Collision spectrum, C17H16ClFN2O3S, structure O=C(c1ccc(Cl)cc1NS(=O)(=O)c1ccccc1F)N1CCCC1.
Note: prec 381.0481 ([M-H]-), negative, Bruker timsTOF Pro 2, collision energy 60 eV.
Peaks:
                  M/Z    Relative intensity
-------------------------------------------
               75.023                     9
               95.030                   100
              111.026                    41
              126.011                    22
              154.007                     9
              164.051                    32
              187.088                     8
              187.091                     7
              199.021                     8
              199.024                     9
              223.062                    14
              223.067                    10
Collision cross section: 182.9
